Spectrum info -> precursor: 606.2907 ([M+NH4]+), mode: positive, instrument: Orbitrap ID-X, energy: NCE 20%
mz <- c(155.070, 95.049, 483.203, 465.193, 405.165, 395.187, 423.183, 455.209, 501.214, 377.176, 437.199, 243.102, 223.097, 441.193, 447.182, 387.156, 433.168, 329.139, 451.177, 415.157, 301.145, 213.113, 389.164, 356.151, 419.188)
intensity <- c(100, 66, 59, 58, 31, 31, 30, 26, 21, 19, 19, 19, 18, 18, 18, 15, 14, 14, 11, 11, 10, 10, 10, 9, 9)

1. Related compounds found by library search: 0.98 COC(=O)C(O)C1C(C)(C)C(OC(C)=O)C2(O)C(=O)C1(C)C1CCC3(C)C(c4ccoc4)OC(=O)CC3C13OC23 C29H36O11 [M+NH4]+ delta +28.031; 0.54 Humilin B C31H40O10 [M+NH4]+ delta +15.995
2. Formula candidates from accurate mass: C31H40O11 (-0.3 ppm), C35H38ClFN2O3 (+2.3 ppm), C43H37Cl (-2.6 ppm), C32H39ClF6O (-4.2 ppm), C33H42F2O3S2 (+4.3 ppm); 274 CHNOPSFCl formulas within 5 ppm
3. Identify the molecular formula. C31H40O11
4. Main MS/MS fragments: 483.203 C27H31O8+, 465.193 C27H29O7+, 395.187 C24H27O5+, 155.070 C8H11O3+, 95.049 C6H7O+
5. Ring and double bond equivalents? 12
6. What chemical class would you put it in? Prenol lipids / Triterpenoids
7. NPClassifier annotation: Terpenoids > Triterpenoids
8. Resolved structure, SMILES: COC(=O)C(O)C1C(C)(C)C(OC(=O)C(C)C)C2(O)C(=O)C1(C)C1CCC3(C)C(c4ccoc4)OC(=O)CC3C13OC23
9. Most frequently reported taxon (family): Meliaceae
